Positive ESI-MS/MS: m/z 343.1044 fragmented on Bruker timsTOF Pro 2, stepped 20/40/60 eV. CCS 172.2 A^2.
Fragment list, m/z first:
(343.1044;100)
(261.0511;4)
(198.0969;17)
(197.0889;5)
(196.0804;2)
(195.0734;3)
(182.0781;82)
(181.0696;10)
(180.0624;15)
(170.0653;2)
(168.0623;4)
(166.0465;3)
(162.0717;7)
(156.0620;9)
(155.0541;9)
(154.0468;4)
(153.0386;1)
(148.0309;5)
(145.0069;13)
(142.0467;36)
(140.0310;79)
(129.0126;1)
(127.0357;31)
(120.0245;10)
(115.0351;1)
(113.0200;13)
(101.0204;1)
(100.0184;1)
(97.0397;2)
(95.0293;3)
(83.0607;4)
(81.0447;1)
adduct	[M+H]+
formula	C14H16F2N4O2S
smiles	Cn1cc(S(=O)(=O)NC2CCN(c3ccc(F)cc3F)C2)cn1
name	N-[1-(2,4-difluorophenyl)pyrrolidin-3-yl]-1-methyl-1H-pyrazole-4-sulfonamide
